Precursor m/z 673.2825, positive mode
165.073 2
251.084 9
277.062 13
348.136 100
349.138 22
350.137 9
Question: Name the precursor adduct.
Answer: [2M+Na]+
Question: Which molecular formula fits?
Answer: C15H23N3O3S
Question: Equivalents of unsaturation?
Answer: 6
Question: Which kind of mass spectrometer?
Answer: Bruker timsTOF Pro 2
Question: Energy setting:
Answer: 60 eV
Question: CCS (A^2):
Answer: 257.3
